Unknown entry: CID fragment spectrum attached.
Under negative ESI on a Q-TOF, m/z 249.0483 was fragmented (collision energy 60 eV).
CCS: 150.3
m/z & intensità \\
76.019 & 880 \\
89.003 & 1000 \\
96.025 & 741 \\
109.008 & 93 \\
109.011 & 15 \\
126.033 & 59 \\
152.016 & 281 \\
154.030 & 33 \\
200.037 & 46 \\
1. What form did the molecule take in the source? [M-H]-
2. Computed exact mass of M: 250.0554
3. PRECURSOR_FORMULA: C12H7F2N2O2-
4. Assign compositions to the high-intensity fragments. 152.016 C7H3FNO2-, 96.025 C5H3FN-, 89.003 C6HO-, 76.019 C5H2N-
5. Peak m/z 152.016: C7H3FNO2-
6. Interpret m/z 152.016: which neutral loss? C5H4FN
7. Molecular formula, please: C12H8F2N2O2
8. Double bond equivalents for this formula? 9
9. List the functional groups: amide, phenol, benzene ring, pyridine, aryl fluoride
10. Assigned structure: O=C(Nc1cc(O)cc(F)c1)c1ccncc1F
